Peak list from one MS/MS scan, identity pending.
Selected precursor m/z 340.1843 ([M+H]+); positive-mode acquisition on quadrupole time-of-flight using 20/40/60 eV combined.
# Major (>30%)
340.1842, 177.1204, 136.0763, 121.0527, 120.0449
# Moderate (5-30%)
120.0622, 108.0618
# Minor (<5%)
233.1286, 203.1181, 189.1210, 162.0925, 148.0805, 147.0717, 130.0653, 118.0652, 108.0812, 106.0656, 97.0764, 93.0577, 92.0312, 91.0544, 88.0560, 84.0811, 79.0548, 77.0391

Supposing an [M+H]+ ion, M works out to 340.1843 - 1.0073 = 339.1770 Da.
Even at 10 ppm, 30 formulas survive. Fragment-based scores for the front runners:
C12H21N9O3 +0.8 ppm, 95%
C18H27FNO2P +2.0 ppm, 92%
C17H26FN3OS -3.1 ppm, 95%
C17H23F2N3O2 +3.5 ppm, 100%
C12H24ClF2N7 +6.0 ppm, 96%
Taking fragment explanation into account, C17H23F2N3O2 ranks highest (+3.5 ppm; RDBE 7).
Key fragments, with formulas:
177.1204 C8H15F2N2+, loss of C9H9NO2
148.0805 C6H10F2N2+, loss of C11H14NO2
147.0717 C6H9F2N2+, loss of C11H15NO2
121.0527 C7H7NO+, loss of C10H17F2N2O
120.0622 C5H8F2N+, loss of C12H16N2O2
120.0449 C7H6NO+, loss of C10H18F2N2O
108.0618 C4H8F2N+, loss of C13H16N2O2
88.0560 C4H7FN+, loss of C13H17FN2O2
84.0811 C5H10N+, loss of C12H14F2N2O2
ID: COc1ccccc1N1CCC(N2CCN(CC(F)F)CC2)C1=O  FORMULA: C17H23F2N3O2
